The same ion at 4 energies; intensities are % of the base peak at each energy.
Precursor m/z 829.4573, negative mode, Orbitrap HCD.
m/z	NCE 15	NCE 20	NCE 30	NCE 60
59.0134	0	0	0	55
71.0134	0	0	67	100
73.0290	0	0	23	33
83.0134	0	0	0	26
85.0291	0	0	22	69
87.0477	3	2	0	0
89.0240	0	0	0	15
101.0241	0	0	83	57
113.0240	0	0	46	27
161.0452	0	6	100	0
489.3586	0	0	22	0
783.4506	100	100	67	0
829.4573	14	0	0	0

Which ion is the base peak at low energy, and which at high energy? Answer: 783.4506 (C41H67O14-) and 71.0134 (C3H3O2-), respectively.
ADDUCT	[M+HCOO]-
FRAGMENTS	783.4506 C41H67O14-; 489.3586 C30H49O5-; 161.0452 C6H9O5-; 113.0240 C5H5O3-; 101.0241 C4H5O3-; 89.0240 C3H5O3-; 85.0291 C4H5O2-; 83.0134 C4H3O2-
FORMULA	C41H68O14
CLASS	Steroids and steroid derivatives / Steroidal glycosides
SMILES	CC(C)(O)C1CCC(C)(C2C(O)CC3(C)C4CC(O)C5C(C)(C)C(OC6OCC(O)C(O)C6OC6OC(CO)C(O)C(O)C6O)CCC56CC46CCC23C)O1
NAME	Astragaloside III
